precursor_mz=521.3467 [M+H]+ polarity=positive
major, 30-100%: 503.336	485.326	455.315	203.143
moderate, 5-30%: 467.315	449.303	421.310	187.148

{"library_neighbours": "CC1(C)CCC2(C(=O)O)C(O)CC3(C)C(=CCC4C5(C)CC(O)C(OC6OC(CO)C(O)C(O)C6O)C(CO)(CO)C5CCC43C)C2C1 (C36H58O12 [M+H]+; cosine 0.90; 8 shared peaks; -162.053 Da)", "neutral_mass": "520.3400", "candidate_formulas": "C30H48O7 (-1.1 ppm), C26H53ClN4S2 (-1.1 ppm), C27H48N6S2 (+2.4 ppm), C19H44F4N10S (-2.5 ppm); 51 CHNOPSFCl formulas within 5 ppm", "formula": "C30H48O7", "fragments": "503.336 C30H47O6+; 485.326 C30H45O5+; 455.315 C29H43O4+", "class": "Lipids and lipid-like molecules > Prenol lipids", "np_class": "Terpenoids / Triterpenoids / Oleanane triterpenoids", "name": "Platicodigenin", "smiles": "CC1(C)CCC2(C(=O)O)C(O)CC3(C)C(=CCC4C5(C)CC(O)C(O)C(CO)(CO)C5CCC43C)C2C1", "reported_from": "Platycodon grandiflorus", "instrument": "Orbitrap ID-X", "collision_energy": "20% (normalized)"}
